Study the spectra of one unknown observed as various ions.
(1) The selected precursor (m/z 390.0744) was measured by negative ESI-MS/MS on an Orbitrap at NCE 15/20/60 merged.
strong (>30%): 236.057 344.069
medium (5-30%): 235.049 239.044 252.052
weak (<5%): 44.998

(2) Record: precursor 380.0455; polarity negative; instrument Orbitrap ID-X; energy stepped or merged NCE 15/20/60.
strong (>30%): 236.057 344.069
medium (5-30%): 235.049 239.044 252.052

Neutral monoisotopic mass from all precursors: 345.0762 from 390.0744 as [M+HCOO]-; 345.0761 from 380.0455 as [M+Cl]-.
{"formula": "C14H14F3N3O2S", "fragments": "from the [M+Cl]- precursor, 344.069 C14H13F3N3O2S-", "smiles": "N(c1cccc(C(F)(F)F)c1)c1ccc(S(=O)(=O)N(C)C)cn1"}
